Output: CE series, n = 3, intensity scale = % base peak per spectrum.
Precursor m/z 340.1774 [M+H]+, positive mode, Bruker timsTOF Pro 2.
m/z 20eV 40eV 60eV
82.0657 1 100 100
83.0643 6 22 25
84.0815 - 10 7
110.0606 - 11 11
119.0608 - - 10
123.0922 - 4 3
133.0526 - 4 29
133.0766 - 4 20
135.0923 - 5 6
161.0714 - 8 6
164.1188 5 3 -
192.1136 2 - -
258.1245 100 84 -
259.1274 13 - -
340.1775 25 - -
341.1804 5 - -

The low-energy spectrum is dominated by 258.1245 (C14H16N3O2+), the high-energy spectrum by 82.0657 (C5H8N+).
Annotate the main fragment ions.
258.1245 C14H16N3O2+; 133.0766 C8H9N2+; 133.0526 C6H5N4+; 110.0606 C6H8NO+; 84.0815 C5H10N+; 82.0657 C5H8N+
Elemental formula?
C18H21N5O2
Any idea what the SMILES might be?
C1(=O)CN(C(=O)CN2CCCC2c2nccn2C)c2ccccc2N1
